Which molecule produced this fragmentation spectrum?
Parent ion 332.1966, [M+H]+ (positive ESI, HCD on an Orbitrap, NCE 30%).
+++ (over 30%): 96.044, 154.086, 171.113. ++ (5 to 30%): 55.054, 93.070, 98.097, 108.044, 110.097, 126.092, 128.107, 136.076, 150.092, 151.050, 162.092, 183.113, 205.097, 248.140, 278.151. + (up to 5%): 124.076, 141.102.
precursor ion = C18H26N3O3+
formula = C18H25N3O3
smiles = O=C(NCc1ccc(OCC2CC2)nc1)N1CCC2(CCO2)CC1
